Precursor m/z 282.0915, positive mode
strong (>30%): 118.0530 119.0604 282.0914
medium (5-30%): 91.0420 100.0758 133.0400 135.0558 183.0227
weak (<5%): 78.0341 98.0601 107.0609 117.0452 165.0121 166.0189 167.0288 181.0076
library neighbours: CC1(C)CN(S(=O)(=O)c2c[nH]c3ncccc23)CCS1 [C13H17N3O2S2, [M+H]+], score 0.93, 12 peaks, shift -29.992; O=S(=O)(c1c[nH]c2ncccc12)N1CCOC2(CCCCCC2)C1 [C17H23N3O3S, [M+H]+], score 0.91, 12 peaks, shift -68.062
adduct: [M+H]+
neutral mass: 281.0834
formula: C12H15N3O3S
smiles: CC1CN(S(=O)(=O)c2c[nH]c3ncccc23)CCO1
instrument: Bruker timsTOF Pro 2
collision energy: stepped 20/40/60 eV
ccs: 166.3
